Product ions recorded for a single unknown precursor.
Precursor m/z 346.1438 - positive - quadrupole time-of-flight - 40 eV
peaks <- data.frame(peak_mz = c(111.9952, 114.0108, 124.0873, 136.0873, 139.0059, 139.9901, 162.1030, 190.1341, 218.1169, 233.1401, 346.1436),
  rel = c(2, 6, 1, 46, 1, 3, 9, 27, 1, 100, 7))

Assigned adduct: [M+H]+. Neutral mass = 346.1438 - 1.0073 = 345.1365 Da.
64 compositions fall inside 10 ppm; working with C17H20ClN5O (+2.6 ppm; RDBE 10).
Given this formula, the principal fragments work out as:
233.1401 C12H17N4O+, loss of C5H4ClN
190.1341 C11H16N3+, loss of C6H5ClN2O
162.1030 C9H12N3+, loss of C8H9ClN2O
136.0873 C7H10N3+, loss of C10H11ClN2O
114.0108 C5H5ClN+, loss of C12H16N4O
Substructures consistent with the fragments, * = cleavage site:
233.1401 *C(=O)NC1CCN(c2cc(CC)ncn2)CC1
190.1341 *C1CCN(c2cc(CC)ncn2)CC1
114.0108 *c1ncccc1Cl
With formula C17H20ClN5O, the structure that explains the spectrum is CCc1cc(N2CCC(NC(=O)c3ncccc3Cl)CC2)ncn1.
